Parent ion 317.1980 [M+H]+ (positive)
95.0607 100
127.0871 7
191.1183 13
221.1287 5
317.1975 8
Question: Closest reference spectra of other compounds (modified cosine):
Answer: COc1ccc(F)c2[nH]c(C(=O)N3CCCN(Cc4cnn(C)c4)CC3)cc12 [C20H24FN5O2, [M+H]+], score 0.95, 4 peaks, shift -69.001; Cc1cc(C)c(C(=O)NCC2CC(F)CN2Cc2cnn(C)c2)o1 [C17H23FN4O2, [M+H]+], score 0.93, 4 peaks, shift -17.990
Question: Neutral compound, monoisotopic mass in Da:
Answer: 316.1899
Question: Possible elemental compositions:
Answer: C8H26FN8O2P (+2.2 ppm), C17H24N4O2 (+2.5 ppm), C14H28N4O2S (-8.1 ppm); 18 CHNOPSFCl formulas within 10 ppm
Question: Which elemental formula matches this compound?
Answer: C17H24N4O2
Question: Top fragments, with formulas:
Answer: 221.1287 C12H17N2O2+, 191.1183 C11H15N2O+, 127.0871 C6H11N2O+, 95.0607 C5H7N2+
Question: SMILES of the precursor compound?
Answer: CCc1ccc(C(=O)N2CCCN(Cc3cnn(C)c3)CC2)o1
Question: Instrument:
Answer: Bruker timsTOF Pro 2
Question: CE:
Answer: 20 eV
Question: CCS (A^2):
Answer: 177.2
